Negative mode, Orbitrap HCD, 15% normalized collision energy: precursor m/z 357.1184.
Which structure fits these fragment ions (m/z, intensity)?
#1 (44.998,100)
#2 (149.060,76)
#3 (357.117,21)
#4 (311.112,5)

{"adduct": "[M+HCOO]-", "candidate_formulas": "C16H21FO3S (+2.1 ppm), C15H20O7 (-2.3 ppm), C12H20F3N2O2P (-4.0 ppm); 21 CHNOPSFCl formulas within 5 ppm", "formula": "C15H20O7", "class": "Organic oxygen compounds > Organooxygen compounds > Carbohydrates and carbohydrate conjugates", "name": "Juniperoside III", "smiles": "CC(=O)c1c(C)cccc1OC1OC(CO)C(O)C(O)C1O"}
